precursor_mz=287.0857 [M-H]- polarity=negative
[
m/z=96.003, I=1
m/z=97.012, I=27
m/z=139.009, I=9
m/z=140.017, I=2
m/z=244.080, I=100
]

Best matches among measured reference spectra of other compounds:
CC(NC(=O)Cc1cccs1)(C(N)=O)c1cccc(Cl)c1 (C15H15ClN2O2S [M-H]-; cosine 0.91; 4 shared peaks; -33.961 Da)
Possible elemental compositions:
C15H16N2O2S (-0.9 ppm), C7H18ClFN6OS (-1.9 ppm), C23H12 (-3.2 ppm), C8H16N8S2 (-3.3 ppm); 45 CHNOPSFCl formulas within 10 ppm
Candidate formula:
C15H16N2O2S
Determine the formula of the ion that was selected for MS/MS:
C15H15N2O2S-
Deduced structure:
CC(NC(=O)Cc1cccs1)(C(N)=O)c1ccccc1
MS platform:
Bruker timsTOF Pro 2
CE:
20 eV
CCS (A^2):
167.0
